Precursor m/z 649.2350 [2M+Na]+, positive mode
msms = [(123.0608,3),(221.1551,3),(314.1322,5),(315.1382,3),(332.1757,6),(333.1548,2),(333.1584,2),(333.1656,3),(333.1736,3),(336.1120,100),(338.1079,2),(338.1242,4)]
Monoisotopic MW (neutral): 313.1227. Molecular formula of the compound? C17H16FN3O2. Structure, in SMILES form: COc1ccc(-c2nnc(NCc3ccc(F)c(C)c3)o2)cc1. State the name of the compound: N-[(4-fluoro-3-methylphenyl)methyl]-5-(4-methoxyphenyl)-1,3,4-oxadiazol-2-amine. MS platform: Bruker timsTOF Pro 2. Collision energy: 40 eV. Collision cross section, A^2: 250.5.
